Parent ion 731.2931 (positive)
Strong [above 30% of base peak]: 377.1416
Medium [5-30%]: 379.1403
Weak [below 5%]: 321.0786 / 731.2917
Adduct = [2M+Na]+
Neutral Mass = 354.1514
Formula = C19H22N4OS
Name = N-(1,3-benzothiazol-2-yl)-1-tert-butyl-5-cyclopropyl-N-methyl-1H-pyrazole-3-carboxamide
Smiles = c1(N(C)C(=O)c2cc(C3CC3)n(C(C)(C)C)n2)nc2ccccc2s1
Instrument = Bruker timsTOF Pro 2
Collision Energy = 20/40/60 eV combined
Ccs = 278.1
